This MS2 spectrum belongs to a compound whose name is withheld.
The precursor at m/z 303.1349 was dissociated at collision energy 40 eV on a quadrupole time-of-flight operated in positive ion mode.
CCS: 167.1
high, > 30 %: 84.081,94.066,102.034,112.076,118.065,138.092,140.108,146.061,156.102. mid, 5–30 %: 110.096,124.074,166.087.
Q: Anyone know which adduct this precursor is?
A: [M+H]+
Q: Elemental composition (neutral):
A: C16H18N2O4
Q: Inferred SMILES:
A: CC(Oc1cccc(C#N)c1)C(=O)N1CCCC(C(=O)O)C1
Q: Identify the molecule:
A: 1-[2-(3-cyanophenoxy)propanoyl]piperidine-3-carboxylic acid
